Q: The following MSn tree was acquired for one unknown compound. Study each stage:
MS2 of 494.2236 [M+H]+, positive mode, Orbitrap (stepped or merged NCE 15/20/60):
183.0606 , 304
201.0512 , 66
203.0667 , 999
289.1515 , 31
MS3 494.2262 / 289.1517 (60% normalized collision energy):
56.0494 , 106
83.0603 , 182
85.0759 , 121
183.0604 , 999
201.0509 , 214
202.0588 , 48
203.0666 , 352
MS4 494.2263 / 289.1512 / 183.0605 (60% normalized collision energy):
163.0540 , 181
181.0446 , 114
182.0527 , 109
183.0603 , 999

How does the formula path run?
C28H30F2N3O3+, minus C11H11NO3 gives C17H19F2N2+, minus C4H11FN2 gives C13H8F+
1. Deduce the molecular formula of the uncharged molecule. C28H29F2N3O3
2. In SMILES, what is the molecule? COC(=O)C(Cc1ccccc1)NC(=O)N1CCN(C(c2ccc(F)cc2)c2ccc(F)cc2)CC1
